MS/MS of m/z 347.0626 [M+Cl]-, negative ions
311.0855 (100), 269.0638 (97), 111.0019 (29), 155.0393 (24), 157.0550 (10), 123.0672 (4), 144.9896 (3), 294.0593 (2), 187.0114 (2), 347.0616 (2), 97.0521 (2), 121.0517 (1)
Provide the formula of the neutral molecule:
C10H16N8S2
Calc. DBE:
7
Name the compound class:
Azoles / Thiazoles
Structural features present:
nitrile, guanidine, thioether, thiazole
Enter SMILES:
C(N)(N)=Nc1nc(CSCCNC(=NC)NC#N)cs1
Name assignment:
Tiotidine
Instrument:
Orbitrap ID-X
Collision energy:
20% (normalized)
